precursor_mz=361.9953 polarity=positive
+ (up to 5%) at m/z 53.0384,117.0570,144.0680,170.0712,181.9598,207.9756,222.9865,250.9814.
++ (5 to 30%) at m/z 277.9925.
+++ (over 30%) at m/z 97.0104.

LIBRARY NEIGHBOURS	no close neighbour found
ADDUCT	[M+H]+
FORMULA	C15H12BrN3OS
FRAGMENTS	277.9925 C11H9BrN3O+; 222.9865 C9H8BrN2+; 97.0104 C5H5S+
GROUPS	benzene ring; thiophene; aryl bromide
NAME	1-(4-bromophenyl)-3-{[(thiophen-2-yl)methyl]amino}-1,2-dihydropyrazin-2-one
SMILES	O=c1c(NCc2cccs2)nccn1-c1ccc(Br)cc1
INSTRUMENT	Orbitrap ID-X
COLLISION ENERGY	60% (normalized)
